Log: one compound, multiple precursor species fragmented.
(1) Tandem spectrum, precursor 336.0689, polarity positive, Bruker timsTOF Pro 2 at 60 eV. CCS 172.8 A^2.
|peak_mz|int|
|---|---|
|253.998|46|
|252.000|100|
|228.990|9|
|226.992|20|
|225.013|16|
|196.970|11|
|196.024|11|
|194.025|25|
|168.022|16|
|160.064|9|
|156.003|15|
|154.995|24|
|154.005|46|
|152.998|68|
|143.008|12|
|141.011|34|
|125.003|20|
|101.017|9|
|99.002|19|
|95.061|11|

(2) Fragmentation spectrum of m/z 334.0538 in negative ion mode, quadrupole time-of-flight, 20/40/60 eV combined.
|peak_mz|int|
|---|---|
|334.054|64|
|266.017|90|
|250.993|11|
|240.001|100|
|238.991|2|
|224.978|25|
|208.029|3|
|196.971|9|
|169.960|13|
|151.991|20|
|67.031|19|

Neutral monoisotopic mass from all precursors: 335.0616 from 336.0689 as [M+H]+, 335.0611 from 334.0538 as [M-H]-.
Which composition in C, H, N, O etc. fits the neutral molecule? C14H14ClN5OS. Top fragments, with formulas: from the [M+H]+ precursor, 252.000 C10H7ClN3OS+; 226.992 C8H6ClN3OS+; 141.011 C7H6ClO+; 99.002 C3H3N2S+; 95.061 C5H7N2+. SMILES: COc1ccc(Cl)cc1-c1nnc(SCCn2cccn2)[nH]1.
